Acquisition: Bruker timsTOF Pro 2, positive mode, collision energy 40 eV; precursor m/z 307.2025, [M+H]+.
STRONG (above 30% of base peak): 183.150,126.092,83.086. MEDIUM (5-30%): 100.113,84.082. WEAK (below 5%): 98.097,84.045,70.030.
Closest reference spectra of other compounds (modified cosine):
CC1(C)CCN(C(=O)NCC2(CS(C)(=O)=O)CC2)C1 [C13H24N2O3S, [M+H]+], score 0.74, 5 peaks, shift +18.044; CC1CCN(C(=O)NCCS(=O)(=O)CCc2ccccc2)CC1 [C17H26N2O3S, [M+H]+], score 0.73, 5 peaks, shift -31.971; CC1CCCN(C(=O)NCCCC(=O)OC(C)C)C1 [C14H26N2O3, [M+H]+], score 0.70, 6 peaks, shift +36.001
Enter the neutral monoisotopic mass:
306.1943
Possible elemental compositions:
C14H27FN2O4 (-0.9 ppm), C15H31O4P (-2.5 ppm), C17H26N2O3 (+2.9 ppm), C11H27N6O2P (+6.2 ppm), C10H23FN8O2 (+7.9 ppm); 14 CHNOPSFCl formulas within 10 ppm
Predicted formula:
C17H26N2O3
Resolved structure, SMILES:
c1c(OC)cccc1OC(C)CNC(=O)N1C(C)CCC1C
Name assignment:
N-[2-(3-methoxyphenoxy)propyl]-2,5-dimethylpyrrolidine-1-carboxamide
